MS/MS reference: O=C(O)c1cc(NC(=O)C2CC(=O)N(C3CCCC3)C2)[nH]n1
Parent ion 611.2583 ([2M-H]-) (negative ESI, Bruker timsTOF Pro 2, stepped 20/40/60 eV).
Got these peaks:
# TALL, above 30% of base peak
305.1250
# MEDIUM, 5-30%
195.1136, 220.1086, 261.1352
CCS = 274.2
